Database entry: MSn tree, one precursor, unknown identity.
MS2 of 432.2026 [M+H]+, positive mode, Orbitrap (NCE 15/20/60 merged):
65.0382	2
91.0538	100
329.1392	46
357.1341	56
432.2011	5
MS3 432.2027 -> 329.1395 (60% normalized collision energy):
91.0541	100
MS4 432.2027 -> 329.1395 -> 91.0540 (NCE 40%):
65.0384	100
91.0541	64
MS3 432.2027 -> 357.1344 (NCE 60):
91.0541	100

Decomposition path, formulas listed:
C24H26N5O3+ -(C4H9NO2)-> C20H17N4O+ -(C13H10N4O)-> C7H7+
C24H26N5O3+ -(C3H9NO)-> C21H17N4O2+
{"formula": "C24H25N5O3", "name": "2-{4-BENZYL-5-METHYL-7-OXO-2-PHENYL-4H,7H-[1,2,4]TRIAZOLO[1,5-A]PYRIMIDIN-6-YL}-N-(2-METHOXYETHYL)ACETAMIDE", "smiles": "COCCNC(=O)Cc1c(C)n(Cc2ccccc2)c2nc(-c3ccccc3)nn2c1=O"}
